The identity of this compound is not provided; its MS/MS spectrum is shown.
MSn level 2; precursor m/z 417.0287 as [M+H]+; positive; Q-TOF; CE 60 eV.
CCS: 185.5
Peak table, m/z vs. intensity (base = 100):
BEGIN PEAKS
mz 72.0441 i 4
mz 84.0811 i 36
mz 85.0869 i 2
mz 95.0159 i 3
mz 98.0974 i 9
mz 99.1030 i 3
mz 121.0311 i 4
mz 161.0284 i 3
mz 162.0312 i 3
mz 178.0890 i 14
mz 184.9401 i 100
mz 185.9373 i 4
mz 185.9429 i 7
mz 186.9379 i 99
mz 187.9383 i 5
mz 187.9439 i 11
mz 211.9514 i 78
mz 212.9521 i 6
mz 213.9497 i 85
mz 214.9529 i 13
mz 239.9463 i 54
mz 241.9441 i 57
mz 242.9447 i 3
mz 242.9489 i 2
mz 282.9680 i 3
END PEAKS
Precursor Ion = C16H19BrFN2O3S+
Fragments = 239.9463 C9H4BrFNO+, 211.9514 C8H4BrFN+, 84.0811 C5H10N+
Formula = C16H18BrFN2O3S
Groups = amide, sulfone, benzene ring, indole, aryl fluoride, aryl bromide
Smiles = c1c(Br)cc2[nH]c(C(=O)N(C(C)CS(C)(=O)=O)C3CC3)cc2c1F
Name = 6-bromo-N-cyclopropyl-4-fluoro-N-(1-methanesulfonylpropan-2-yl)-1H-indole-2-carboxamide
